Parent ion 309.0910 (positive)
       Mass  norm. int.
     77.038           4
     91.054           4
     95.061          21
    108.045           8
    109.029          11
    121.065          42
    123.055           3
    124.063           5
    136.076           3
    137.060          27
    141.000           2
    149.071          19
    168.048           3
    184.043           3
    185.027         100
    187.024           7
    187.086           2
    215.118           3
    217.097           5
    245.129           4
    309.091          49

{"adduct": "[M+H]+", "neutral_mass": "308.0831", "formula": "C14H16N2O4S", "smiles": "c1cc(OCC)ccc1S(=O)(=O)Nc1nocc1C1CC1", "instrument": "Bruker timsTOF Pro 2", "collision_energy": "20 eV", "ccs": "171.3"}
